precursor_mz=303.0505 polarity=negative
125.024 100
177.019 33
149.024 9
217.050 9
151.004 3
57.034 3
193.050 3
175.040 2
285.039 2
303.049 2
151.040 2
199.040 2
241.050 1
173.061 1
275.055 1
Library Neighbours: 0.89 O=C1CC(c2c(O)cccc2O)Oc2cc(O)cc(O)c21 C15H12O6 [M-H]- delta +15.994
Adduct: [M-H]-
Neutral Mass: 304.0583
Formula: C15H12O7
Precursor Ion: C15H11O7-
Class: Flavonoids / Flavans
Np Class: Shikimates and Phenylpropanoids / Flavonoids
Smiles: O=C1c2c(O)cc(O)cc2OC(c2c(O)cccc2O)C1O
Instrument: Orbitrap ID-X
Collision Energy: 30% (normalized)
